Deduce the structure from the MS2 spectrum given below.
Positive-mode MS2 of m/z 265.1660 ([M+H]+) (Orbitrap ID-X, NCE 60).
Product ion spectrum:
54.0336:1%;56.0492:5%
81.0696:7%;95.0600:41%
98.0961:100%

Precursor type [M+H]+; M(neutral) = 265.1660 - 1.0073 = 264.1587 Da.
5 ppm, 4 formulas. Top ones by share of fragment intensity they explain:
C13H20N4O2 +0.4 ppm, 100%
C8H21ClN8 +3.6 ppm, 73%
C10H21FN4O3 -4.0 ppm, 73%
On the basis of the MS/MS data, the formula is C13H20N4O2 (+0.4 ppm; 6 rings and double bonds).
What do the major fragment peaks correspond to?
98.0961 C6H12N+, loss of C7H9N3O2
95.0600 C5H7N2+, loss of C8H14N2O2
81.0696 C6H9+, loss of C7H12N4O2
56.0492 C3H6N+, loss of C10H15N3O2
Note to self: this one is C(=O)(Cc1cnn(C)c1)NC1(C(N)=O)CCCCC1, C13H20N4O2.
